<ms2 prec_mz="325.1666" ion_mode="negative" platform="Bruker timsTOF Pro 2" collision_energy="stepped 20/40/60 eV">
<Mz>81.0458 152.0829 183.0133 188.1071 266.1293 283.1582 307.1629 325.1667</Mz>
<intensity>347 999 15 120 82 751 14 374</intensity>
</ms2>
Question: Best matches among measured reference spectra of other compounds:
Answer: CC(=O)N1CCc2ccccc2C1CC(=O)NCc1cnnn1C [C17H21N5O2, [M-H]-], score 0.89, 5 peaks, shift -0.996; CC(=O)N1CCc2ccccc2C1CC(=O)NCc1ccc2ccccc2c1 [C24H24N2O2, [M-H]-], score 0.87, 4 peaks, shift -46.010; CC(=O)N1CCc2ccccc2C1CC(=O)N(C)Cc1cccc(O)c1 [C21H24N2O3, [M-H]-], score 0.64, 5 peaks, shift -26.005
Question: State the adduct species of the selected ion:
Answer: [M-H]-
Question: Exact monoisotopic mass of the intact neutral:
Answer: 326.1743
Question: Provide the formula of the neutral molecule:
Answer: C18H22N4O2
Question: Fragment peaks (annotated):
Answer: 283.1582 C16H19N4O-; 152.0829 C7H10N3O-; 81.0458 C4H5N2-
Question: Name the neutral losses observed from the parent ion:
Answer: C2H2O (ketene) to 283.1582
Question: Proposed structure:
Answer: CC(=O)N1CCc2ccccc2C1CC(=O)NCc1cncn1C
